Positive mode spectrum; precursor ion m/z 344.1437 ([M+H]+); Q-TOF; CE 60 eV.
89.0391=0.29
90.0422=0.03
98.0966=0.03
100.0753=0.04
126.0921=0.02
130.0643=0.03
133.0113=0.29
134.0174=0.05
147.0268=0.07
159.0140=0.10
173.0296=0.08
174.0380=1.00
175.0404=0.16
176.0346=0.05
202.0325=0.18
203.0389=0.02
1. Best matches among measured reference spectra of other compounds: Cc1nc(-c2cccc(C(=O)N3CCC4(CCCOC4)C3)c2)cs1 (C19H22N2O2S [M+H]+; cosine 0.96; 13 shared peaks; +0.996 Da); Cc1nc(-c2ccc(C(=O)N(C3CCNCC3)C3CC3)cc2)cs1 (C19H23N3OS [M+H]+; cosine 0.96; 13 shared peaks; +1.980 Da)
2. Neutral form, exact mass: 343.1354
3. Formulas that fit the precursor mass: C18H21N3O2S (+2.8 ppm), C10H17N9O5 (+3.4 ppm), C14H25Cl2F2N3 (-8.6 ppm), C12H26ClN3O4S (+9.2 ppm); 61 CHNOPSFCl formulas within 10 ppm
4. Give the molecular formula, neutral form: C18H21N3O2S
5. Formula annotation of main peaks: 202.0325 C11H8NOS+, 174.0380 C10H8NS+, 173.0296 C10H7NS+, 159.0140 C9H5NS+, 130.0643 C9H8N+, 100.0753 C5H10NO+, 98.0966 C6H12N+, 89.0391 C7H5+
6. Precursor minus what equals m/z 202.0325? C7H14N2O
7. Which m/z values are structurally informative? 100.0753 = methylene-morpholinium
8. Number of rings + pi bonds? 10
9. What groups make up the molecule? amide, tertiary amine, benzene ring, morpholine, thiazole
10. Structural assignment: Cc1nc(-c2ccc(C(=O)N3CC(N4CCOCC4)C3)cc2)cs1
11. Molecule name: 4-{1-[4-(2-methyl-1,3-thiazol-4-yl)benzoyl]azetidin-3-yl}morpholine
